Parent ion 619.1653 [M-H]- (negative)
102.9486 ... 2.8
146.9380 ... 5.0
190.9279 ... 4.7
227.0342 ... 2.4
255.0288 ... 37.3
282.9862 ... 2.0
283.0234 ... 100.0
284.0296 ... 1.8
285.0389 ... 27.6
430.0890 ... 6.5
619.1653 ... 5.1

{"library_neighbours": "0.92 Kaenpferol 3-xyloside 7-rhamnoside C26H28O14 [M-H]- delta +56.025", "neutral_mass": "620.1741", "candidate_formulas": "C18H31ClF6N8O5S (-0.8 ppm), C25H33F5O10S (+1.8 ppm), C34H31ClF2N2O3S (+2.2 ppm), C29H32O15 (-2.5 ppm), C15H33F4N10O6PS2 (+4.2 ppm); 500 CHNOPSFCl formulas within 5 ppm", "formula": "C29H32O15", "fragments": "285.0389 C15H9O6-; 283.0234 C15H7O6-; 255.0288 C14H7O5-", "np_class": "Shikimates and Phenylpropanoids; Flavonoids", "smiles": "CC(=O)OC1C(O)C(C)OC(Oc2c(-c3ccc(O)cc3)oc3cc(OC4OC(C)C(O)C(O)C4O)cc(O)c3c2=O)C1O", "reported_from": "Psacalium megaphyllum", "instrument": "Orbitrap ID-X", "collision_energy": "NCE 20/45/60 merged"}
